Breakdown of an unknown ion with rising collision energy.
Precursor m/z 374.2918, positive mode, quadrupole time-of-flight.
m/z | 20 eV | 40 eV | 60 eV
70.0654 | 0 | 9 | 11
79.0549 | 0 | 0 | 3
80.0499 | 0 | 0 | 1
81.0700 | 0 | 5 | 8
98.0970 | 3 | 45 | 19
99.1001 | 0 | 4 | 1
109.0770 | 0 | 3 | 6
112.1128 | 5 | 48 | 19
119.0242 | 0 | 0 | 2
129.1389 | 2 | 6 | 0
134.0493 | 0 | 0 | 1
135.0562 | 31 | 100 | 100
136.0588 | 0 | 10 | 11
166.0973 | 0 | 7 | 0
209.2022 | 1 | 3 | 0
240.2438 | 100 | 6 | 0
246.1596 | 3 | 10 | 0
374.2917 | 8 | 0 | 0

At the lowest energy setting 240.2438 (C14H30N3+) is the base peak; at the highest, 135.0562 (C7H7N2O+) is.
{"adduct": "[M+H]+", "fragments": "240.2438 C14H30N3+; 135.0562 C7H7N2O+; 112.1128 C7H14N+; 98.0970 C6H12N+; 70.0654 C4H8N+", "formula": "C21H35N5O", "smiles": "N(C)(C(=O)Nc1ccnc(C)c1)C1CCCCC1N(C)C1CCN(C)CC1"}
